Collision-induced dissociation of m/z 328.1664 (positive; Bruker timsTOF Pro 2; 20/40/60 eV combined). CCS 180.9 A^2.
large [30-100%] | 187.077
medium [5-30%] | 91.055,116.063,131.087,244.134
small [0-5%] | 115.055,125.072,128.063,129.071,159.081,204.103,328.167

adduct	[M+H]+
formula	C18H21N3O3
smiles	c12oc(C(=O)NC(C)(C)c3nc(C)no3)c(C)c1c(C)ccc2C
